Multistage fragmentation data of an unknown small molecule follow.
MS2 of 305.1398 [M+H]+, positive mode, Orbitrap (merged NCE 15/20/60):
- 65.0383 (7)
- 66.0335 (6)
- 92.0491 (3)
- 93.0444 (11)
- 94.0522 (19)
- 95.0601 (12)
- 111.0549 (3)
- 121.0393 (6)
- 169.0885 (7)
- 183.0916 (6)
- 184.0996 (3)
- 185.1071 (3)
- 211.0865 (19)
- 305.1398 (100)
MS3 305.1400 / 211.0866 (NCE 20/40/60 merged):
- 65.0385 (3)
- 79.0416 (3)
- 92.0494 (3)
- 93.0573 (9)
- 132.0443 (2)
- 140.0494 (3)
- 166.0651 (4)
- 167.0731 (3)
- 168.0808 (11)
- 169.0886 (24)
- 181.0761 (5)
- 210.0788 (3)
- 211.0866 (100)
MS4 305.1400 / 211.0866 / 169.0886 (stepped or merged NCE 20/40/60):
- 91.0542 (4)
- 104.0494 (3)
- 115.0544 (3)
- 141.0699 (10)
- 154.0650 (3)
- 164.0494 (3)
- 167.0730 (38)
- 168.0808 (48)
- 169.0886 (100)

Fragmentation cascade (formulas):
C18H17N4O+, minus C5H6N2 gives C13H11N2O+, minus CNO gives C12H11N+
Q: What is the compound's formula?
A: C18H16N4O
Q: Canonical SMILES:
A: Cc1nnccc1C(=O)Nc1ccc(Cc2ccncc2)cc1
